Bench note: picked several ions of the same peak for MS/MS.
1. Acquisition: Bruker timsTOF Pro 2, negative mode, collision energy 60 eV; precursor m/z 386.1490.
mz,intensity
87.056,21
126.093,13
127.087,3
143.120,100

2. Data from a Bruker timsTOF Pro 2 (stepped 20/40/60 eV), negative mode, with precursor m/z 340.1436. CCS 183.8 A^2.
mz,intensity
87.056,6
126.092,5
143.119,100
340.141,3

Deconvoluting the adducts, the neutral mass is 341.1508 from 386.1490 as [M+HCOO]-, 341.1509 from 340.1436 as [M-H]-.
Formula	C16H24ClN3O3
Fragments	from the [M+HCOO]- precursor, 143.120 C7H15N2O-, 126.093 C7H12NO-, 87.056 C3H7N2O-
Smiles	COc1cc(Cl)ccc1CNC(=O)NC(C)C(=O)NC(C)(C)C
